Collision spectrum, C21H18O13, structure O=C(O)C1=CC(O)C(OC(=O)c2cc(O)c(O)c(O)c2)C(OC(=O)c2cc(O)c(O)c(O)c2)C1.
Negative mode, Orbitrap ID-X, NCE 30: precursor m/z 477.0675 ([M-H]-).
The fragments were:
{"mz_values": [125.0244,137.0245,155.0350,168.0063,169.0140,201.0552,289.0339,325.0545], "intensity_values": [8,4,2,4,100,3,3,4]}
